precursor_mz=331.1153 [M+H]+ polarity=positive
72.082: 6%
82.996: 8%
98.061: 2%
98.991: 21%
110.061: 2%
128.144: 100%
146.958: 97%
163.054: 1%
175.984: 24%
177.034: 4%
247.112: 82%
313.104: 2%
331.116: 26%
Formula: C14H22N2O3S2
Rdbe: 5
Smiles: CC(C)CCN(C(=O)CNS(=O)(=O)c1cccs1)C1CC1
Instrument: Bruker timsTOF Pro 2
Collision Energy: stepped 20/40/60 eV
Ccs: 177.8
